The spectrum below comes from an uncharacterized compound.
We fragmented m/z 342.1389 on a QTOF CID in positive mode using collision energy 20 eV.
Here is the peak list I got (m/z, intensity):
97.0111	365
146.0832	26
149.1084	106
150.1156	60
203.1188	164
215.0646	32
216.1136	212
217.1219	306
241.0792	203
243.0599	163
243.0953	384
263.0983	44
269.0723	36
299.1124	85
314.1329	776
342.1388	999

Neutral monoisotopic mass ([M+H]+): 342.1389 - 1.0073 = 341.1316 Da
Accurate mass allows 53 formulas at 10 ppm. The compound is C17H19N5OS (+1.7 ppm, 11 rings plus double bonds).
Reading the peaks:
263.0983 C12H15N4OS+, loss of C5H5N
150.1156 C9H14N2+, loss of C8H6N3OS
149.1084 C9H13N2+, loss of C8H7N3OS
97.0111 C5H5S+, loss of C12H15N5O
Output: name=N-ethyl-N-[1-(pyridin-4-yl)ethyl]-1-[(thiophen-2-yl)methyl]-1H-1,2,3-triazole-4-carboxamide; formula=C17H19N5OS; smiles=CCN(C(=O)c1cn(Cc2cccs2)nn1)C(C)c1ccncc1
